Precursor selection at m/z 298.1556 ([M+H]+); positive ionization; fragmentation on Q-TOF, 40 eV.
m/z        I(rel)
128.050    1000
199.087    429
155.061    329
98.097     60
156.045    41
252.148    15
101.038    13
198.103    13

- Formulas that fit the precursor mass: C17H19N3O2 (+2.0 ppm), C10H16FN9O (+7.2 ppm), C11H24ClN3O4 (+9.4 ppm); 22 CHNOPSFCl formulas within 10 ppm
- Top-ranked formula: C17H19N3O2
- Peak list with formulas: 199.087 C12H11N2O+; 156.045 C10H6NO+; 155.061 C10H7N2+; 128.050 C9H6N+; 98.097 C6H12N+
- Identify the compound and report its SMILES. CC(C)C1C(=O)NCCN1C(=O)c1nccc2ccccc12
